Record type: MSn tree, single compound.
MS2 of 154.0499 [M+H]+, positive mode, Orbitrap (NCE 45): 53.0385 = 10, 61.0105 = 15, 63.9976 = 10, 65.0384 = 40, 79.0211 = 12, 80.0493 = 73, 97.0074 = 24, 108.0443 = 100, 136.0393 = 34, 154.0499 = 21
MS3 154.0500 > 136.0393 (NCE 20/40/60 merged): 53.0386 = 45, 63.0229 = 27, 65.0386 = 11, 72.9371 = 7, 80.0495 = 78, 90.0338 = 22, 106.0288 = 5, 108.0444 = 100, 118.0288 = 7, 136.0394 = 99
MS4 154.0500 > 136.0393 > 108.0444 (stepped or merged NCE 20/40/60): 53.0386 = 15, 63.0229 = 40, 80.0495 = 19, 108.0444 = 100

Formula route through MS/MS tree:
C7H8NO3+ -(H2O)-> C7H6NO2+ -(CO)-> C6H6NO+
Proposed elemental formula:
C7H7NO3
Predicted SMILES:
Nc1cc(C(=O)O)ccc1O
Annotated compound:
3-Amino-4-hydroxybenzoic acid
